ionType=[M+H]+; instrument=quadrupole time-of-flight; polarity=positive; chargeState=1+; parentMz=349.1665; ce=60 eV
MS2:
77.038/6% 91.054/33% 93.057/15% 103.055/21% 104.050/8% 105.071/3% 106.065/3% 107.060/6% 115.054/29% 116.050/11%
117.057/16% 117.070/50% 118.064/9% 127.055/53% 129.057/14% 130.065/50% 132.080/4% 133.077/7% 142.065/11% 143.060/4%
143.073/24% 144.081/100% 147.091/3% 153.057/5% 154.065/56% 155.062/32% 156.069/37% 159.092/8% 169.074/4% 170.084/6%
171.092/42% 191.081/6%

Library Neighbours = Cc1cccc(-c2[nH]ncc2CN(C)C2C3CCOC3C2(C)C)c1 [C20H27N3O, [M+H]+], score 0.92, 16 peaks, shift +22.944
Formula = C20H20N4O2
Smiles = Cc1cccc(-c2[nH]ncc2CNc2ccc(N3CCOC3=O)cc2)c1
